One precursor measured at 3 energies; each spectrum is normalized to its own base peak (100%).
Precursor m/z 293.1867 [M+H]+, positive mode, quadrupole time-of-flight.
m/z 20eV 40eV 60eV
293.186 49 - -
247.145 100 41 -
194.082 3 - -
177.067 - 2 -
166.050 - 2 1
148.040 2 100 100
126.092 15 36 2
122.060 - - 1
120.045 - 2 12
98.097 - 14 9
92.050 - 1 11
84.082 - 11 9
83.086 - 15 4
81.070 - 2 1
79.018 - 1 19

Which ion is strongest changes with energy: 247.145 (C14H19N2O2+) at the low end, 148.040 (C8H6NO2+) at the high end.
1. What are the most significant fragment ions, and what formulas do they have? 247.145 C14H19N2O2+; 148.040 C8H6NO2+; 126.092 C7H12NO+; 120.045 C7H6NO+; 98.097 C6H12N+; 92.050 C6H6N+; 84.082 C5H10N+; 83.086 C6H11+
2. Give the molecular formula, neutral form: C16H24N2O3
3. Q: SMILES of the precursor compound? CCOC(=O)c1[nH]c(C)c(C(=O)N2CCCC(C)C2)c1C
